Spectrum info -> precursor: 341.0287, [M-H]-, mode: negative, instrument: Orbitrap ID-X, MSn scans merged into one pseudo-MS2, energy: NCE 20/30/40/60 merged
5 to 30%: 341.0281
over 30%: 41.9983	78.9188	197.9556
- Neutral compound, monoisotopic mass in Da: 342.0368
- Best-fit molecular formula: C17H15BrN2O
- Name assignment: 4-bromo-N-[(2-methyl-1H-indol-5-yl)methyl]benzamide
- 2D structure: Cc1cc2cc(CNC(=O)c3ccc(Br)cc3)ccc2[nH]1
